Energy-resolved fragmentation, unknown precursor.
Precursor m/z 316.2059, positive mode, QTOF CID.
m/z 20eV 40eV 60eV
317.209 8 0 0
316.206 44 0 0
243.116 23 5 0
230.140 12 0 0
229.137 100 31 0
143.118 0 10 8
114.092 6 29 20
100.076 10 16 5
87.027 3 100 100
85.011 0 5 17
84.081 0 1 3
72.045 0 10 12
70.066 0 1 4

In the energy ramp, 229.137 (C11H21N2OS+) starts as the base peak and 87.027 (C4H7S+) ends as it.
What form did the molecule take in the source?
[M+H]+
MolecularFormula:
C15H29N3O2S
Which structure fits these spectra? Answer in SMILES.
CCN(CC)C(=O)N(CCN1CCOCC1)C1CCSC1
